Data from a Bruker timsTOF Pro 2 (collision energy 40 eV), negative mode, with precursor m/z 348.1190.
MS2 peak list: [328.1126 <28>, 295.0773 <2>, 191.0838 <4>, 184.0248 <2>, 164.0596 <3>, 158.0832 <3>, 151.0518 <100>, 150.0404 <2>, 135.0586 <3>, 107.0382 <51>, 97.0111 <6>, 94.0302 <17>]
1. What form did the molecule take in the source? [M-H]-
2. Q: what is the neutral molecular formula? C17H20FN3O2S
3. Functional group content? amide; phenol; tertiary amine; pyridine; pyrrolidine; thiophene
4. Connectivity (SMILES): CN(CC1CC(F)CN1Cc1cccs1)C(=O)c1ncccc1O
